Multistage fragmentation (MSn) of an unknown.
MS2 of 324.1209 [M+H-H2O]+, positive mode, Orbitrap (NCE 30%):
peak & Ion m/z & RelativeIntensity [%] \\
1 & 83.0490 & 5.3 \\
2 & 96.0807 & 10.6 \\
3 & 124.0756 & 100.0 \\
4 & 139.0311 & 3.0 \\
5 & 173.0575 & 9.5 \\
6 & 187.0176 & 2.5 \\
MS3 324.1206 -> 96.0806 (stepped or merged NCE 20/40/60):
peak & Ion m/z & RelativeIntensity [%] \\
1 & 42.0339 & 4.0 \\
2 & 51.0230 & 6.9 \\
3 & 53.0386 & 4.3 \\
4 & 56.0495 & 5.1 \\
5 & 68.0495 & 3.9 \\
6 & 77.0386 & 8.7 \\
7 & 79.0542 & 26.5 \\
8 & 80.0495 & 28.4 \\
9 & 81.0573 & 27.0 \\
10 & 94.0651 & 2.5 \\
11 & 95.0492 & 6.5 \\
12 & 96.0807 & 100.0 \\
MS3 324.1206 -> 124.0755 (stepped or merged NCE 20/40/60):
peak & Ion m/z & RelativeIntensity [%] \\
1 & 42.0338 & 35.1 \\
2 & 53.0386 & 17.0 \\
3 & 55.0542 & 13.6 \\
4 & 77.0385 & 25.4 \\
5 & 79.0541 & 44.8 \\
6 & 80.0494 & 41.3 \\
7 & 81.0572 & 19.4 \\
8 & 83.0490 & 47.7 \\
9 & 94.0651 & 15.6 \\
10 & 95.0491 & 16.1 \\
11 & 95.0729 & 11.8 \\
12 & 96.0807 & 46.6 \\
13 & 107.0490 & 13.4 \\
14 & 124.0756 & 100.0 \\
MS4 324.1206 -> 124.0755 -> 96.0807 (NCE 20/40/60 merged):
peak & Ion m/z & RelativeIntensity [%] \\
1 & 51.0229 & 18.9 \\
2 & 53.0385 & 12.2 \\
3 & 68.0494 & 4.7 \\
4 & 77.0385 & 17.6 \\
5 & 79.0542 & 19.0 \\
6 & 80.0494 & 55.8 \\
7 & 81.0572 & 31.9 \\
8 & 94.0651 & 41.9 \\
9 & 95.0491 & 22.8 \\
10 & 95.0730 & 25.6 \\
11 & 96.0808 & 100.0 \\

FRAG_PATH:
C17H17F3NO2+ -(C11H7F3O2)-> C6H10N+
C17H17F3NO2+ -(C10H7F3O)-> C7H10NO+ -(CO)-> C6H10N+
Q: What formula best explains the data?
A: C17H18F3NO3
Q: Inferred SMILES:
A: CC(O)(CNC(=O)CCc1ccc(C(F)(F)F)cc1)c1ccco1
